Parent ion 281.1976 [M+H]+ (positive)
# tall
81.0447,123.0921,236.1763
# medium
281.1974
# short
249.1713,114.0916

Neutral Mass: 280.1899
Formula: C14H24N4O2
Fragments: 249.1713 C13H21N4O+; 236.1763 C13H22N3O+; 123.0921 C7H11N2+; 114.0916 C6H12NO+; 81.0447 C4H5N2+
Smiles: COCC1(C(N)=O)CCCN1Cc1ccn(C(C)C)n1
Instrument: Bruker timsTOF Pro 2
Collision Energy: stepped 20/40/60 eV
Ccs: 164.6
